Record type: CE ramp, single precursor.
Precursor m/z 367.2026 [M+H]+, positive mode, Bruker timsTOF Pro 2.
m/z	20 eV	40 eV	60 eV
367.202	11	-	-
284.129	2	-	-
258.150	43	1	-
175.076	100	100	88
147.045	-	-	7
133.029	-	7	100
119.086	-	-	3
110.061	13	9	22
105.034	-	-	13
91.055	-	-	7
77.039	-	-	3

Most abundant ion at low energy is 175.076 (C11H11O2+); at high energy it is 133.029 (C8H5O2+).
Fragments: 258.150 C16H20NO2+, 175.076 C11H11O2+, 133.029 C8H5O2+, 110.061 C6H8NO+, 105.034 C7H5O+
Formula: C22H26N2O3
Smiles: c1(OC2CCN(C(=O)c3cccc4c3OCC4(C)C)CC2)ccncc1C
